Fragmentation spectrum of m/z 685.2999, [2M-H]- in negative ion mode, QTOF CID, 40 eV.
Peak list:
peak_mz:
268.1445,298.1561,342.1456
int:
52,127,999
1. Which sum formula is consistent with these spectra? C18H21N3O4
2. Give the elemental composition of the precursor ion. C36H41N6O8-
3. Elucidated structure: O=C(O)C1CCOC1C1CCN(C(=O)c2cc3cccnc3[nH]2)CC1
